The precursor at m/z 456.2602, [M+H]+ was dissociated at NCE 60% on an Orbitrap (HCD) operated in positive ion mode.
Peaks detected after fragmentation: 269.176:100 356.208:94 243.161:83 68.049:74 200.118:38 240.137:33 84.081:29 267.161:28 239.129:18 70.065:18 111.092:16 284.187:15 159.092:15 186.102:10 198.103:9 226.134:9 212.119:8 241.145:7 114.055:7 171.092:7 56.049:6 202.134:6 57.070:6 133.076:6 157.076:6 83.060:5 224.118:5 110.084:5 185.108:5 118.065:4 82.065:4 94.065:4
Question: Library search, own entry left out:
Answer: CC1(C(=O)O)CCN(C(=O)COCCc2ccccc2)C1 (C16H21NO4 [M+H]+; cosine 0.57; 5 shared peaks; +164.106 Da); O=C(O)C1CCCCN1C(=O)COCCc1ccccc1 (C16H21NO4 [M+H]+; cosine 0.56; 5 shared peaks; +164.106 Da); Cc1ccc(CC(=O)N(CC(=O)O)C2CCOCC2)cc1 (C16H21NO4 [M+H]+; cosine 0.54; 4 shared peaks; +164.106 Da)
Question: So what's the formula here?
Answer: C24H33N5O4
Question: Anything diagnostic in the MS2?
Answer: 70.065 = pyrrolinium (proline/pyrrolidine immonium)
Question: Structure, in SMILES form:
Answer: Cc1cc(N2CCN(C3CC(C(=O)O)N(C(=O)OC(C)(C)C)C3)CC2)n(-c2ccccc2)n1
